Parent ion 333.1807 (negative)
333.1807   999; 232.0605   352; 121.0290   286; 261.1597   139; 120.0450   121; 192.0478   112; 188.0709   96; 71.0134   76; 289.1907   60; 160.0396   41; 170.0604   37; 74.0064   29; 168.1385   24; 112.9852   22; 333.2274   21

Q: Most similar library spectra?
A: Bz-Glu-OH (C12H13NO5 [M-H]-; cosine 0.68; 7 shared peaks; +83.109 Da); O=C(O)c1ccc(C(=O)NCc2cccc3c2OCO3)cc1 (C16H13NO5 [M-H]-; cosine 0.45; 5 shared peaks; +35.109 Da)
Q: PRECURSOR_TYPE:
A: [M-H]-
Q: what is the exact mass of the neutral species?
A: 334.1893
Q: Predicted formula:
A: C18H26N2O4
Q: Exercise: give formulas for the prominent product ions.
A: 261.1597 C15H21N2O2-; 232.0605 C12H10NO4-; 120.0450 C7H6NO-
Q: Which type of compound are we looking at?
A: Organic acids and derivatives > Carboxylic acids and derivatives > Amino acids, peptides, and analogues
Q: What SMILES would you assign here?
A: O=C(NC(CCC(=O)O)C(=O)N(CCC)CCC)c1ccccc1
Q: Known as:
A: proglumide
Q: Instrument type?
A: Orbitrap ID-X
Q: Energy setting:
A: 20% (normalized)
